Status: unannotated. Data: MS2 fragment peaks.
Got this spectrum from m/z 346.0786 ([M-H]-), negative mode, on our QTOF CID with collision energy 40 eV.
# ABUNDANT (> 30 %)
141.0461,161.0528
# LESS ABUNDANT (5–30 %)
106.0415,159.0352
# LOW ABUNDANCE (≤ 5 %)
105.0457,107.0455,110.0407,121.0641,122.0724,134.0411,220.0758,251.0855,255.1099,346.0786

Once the [M-H]- adduct is accounted for, M = 346.0786 + 1.0073 = 347.0859 Da.
Mass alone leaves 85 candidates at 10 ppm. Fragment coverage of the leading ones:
C15H14FN5O2S +1.9 ppm, 100%
C14H16ClF2N3O3 +3.0 ppm, 100%
C13H16F2N3O4P +3.5 ppm, 100%
Fragments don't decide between C15H14FN5O2S and C14H16ClF2N3O3 here. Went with C15H14FN5O2S (+1.9 ppm, RDBE 11).
Breaking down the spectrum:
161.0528 C9H6FN2-, loss of C6H7N3O2S
141.0461 C9H5N2-, loss of C6H8FN3O2S
106.0415 C5H4N3-, loss of C10H9FN2O2S
105.0457 C6H5N2-, loss of C9H8FN3O2S
Substructures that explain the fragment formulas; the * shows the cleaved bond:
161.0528 *c1cnn(-c2ccccc2F)c1
141.0461 *c1cnn(-c2ccccc2*)c1
105.0457 *c1nc(C)cc(C)n1
Pretty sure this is Cc1cc(C)nc(NS(=O)(=O)c2cnn(-c3ccccc3F)c2)n1 - formula checks out as C15H14FN5O2S.
